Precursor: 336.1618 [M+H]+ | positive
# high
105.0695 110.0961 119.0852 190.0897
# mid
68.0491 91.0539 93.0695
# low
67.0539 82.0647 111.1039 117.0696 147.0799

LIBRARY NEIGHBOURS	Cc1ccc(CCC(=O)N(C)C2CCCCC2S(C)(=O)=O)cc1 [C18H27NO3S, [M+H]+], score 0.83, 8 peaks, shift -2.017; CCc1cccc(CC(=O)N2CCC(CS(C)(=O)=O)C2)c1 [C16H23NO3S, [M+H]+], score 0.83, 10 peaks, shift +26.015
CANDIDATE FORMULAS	C19H18FN5 (-0.3 ppm), C16H27F2NS2 (-2.3 ppm), C18H25NO3S (-3.0 ppm), C9H24F2N5O4P (+3.4 ppm); 21 CHNOPSFCl formulas within 5 ppm
FORMULA	C18H25NO3S
SMILES	C1C2CCC(CC1S(C)(=O)=O)N2C(=O)CCc1ccccc1C
INSTRUMENT	Orbitrap ID-X
COLLISION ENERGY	60% (normalized)
